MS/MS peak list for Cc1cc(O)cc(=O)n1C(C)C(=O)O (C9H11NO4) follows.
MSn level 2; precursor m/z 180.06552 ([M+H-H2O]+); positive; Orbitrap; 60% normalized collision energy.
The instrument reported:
peak 41.03873 113
peak 42.03394 898
peak 53.03868 142
peak 67.01791 218
peak 68.01318 451
peak 69.03359 1000
peak 84.04459 594
peak 97.00588 108
peak 110.06040 480
peak 126.05557 106
